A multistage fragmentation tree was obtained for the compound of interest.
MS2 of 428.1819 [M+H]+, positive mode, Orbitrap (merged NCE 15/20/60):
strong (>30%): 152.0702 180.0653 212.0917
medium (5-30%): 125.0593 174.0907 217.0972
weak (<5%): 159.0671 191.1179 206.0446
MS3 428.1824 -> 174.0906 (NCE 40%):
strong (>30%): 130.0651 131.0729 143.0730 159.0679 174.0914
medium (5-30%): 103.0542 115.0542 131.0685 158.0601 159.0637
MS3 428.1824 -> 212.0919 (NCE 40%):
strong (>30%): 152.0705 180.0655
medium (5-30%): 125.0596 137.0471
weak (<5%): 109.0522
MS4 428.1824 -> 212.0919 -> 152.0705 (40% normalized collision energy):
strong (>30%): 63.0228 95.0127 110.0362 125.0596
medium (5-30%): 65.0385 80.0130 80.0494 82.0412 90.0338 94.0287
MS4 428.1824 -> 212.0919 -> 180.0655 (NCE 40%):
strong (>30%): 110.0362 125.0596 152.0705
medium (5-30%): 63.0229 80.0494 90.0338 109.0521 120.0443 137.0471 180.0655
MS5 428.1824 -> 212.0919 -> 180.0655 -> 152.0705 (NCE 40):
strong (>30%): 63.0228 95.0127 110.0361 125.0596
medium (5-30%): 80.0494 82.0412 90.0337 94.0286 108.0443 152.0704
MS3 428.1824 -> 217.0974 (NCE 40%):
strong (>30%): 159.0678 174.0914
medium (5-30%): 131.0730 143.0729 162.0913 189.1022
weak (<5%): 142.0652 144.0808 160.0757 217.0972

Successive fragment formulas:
C22H26N3O6+ -(C11H14N2O5)-> C11H12NO+
C22H26N3O6+ -(C12H12N2O2)-> C10H14NO4+ -(C2H4O2)-> C8H10NO2+
C22H26N3O6+ -(C12H12N2O2)-> C10H14NO4+ -(CH4O)-> C9H10NO3+ -(CO)-> C8H10NO2+
C22H26N3O6+ -(C10H13NO4)-> C12H13N2O2+
Question: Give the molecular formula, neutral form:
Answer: C22H25N3O6
Question: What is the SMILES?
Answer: COC(=O)c1cc(OC)c(OC)cc1NC(=O)NCCc1c[nH]c2ccc(OC)cc12
